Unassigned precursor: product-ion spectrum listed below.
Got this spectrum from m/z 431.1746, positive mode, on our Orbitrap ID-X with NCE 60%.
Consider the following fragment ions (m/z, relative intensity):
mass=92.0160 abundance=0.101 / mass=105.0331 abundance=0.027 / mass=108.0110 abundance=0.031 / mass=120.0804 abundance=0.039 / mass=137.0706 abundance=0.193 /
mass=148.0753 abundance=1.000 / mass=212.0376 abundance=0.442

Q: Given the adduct [M+H]+, what is the neutral mass? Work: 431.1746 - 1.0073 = 430.1673 Da.
Of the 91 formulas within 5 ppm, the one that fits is C21H26N4O4S (-0.4 ppm, RDBE 11).
Main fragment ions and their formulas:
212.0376 C9H10NO3S+, loss of C12H17N3O
148.0753 C9H10NO+, loss of C12H17N3O3S
137.0706 C7H9N2O+, loss of C14H18N2O3S
120.0804 C8H10N+, loss of C13H17N3O4S
92.0160 C2H6NOS+, loss of C19H21N3O3
Structural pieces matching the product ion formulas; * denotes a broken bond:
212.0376 *C(=O)c1ccc(S(=O)(=O)N(C)C)cc1
137.0706 *n1nc(C2CC2)ccc1=O
Confirmed: c1(S(=O)(=O)N(C)C)ccc(C(=O)N2CCC(n3nc(C4CC4)ccc3=O)CC2)cc1 (C21H26N4O4S).
